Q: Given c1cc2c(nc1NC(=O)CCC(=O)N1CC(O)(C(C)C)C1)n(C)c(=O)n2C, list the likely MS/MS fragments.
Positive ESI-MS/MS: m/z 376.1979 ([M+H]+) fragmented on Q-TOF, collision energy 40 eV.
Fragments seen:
+++ 30-100%: m/z 198.114 [C10H16NO3+]
++ 5-30%: m/z 81.071 [C6H9+], 84.045 [C4H6NO+], 100.040 [C4H6NO2+], 112.040 [C5H6NO2+], 138.056 [C7H8NO2+], 156.066 [C7H10NO3+], 162.067 [C8H8N3O+], 170.119 [C9H16NO2+], 215.094 [C11H11N4O+], 233.104 [C11H13N4O2+], 261.099 [C12H13N4O3+]
+ 0-5%: m/z 96.045 [C5H6NO+], 110.061 [C6H8NO+], 116.108 [C6H14NO+], 142.050
Ion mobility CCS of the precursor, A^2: 198.0
